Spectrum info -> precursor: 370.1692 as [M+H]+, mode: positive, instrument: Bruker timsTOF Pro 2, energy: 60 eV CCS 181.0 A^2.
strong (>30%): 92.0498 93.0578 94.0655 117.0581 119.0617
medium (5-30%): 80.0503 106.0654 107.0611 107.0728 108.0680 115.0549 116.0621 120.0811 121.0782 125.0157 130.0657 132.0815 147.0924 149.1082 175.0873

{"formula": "C21H24ClN3O", "smiles": "O=C(NCC1(c2ccc(Cl)cc2)CCC1)N(Cc1cccnc1)C1CC1"}
